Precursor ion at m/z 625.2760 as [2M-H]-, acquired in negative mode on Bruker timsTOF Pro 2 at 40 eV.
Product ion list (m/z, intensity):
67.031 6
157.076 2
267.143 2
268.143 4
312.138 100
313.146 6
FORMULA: C17H19N3O3
FRAGMENTS: 67.031 C3H3N2-
GROUPS: carboxylic acid, amide, benzene ring, piperidine, imidazole
SMILES: O=C(O)C1CCCCN1C(=O)c1ccc(Cn2ccnc2)cc1
